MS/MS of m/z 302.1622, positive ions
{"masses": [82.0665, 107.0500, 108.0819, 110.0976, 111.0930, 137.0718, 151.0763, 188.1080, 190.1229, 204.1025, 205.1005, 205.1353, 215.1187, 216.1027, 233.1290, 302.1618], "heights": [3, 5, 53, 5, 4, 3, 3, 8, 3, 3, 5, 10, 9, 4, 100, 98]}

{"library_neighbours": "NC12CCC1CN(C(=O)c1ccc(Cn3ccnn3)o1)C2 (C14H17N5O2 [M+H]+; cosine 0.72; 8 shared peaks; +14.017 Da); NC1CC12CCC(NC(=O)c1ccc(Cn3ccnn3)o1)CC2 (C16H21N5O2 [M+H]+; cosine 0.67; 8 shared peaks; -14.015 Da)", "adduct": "[M+H]+", "formula": "C15H19N5O2", "precursor_ion": "C15H20N5O2+", "smiles": "O=C(NC1CCNC12CCC2)c1ccc(Cn2ccnn2)o1", "instrument": "Bruker timsTOF Pro 2", "collision_energy": "20 eV", "ccs": "174.9"}
